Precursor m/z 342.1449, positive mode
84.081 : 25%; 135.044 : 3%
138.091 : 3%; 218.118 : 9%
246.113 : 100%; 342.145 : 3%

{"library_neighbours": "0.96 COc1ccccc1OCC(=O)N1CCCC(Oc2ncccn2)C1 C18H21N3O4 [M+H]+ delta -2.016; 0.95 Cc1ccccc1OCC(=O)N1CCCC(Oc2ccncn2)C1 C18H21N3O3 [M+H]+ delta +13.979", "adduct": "[M+H]+", "formula": "C18H19N3O4", "fragments": "246.113 C14H16NO3+; 218.118 C13H16NO2+; 135.044 C8H7O2+; 84.081 C5H10N+", "diagnostic_ions": "84.081 = tetrahydropyridinium (piperidine type)", "groups": "amide, benzene ring, piperidine", "smiles": "O=C(C1COc2ccccc2O1)N1CCCC(Oc2cnccn2)C1", "instrument": "Orbitrap ID-X", "collision_energy": "20% (normalized)"}
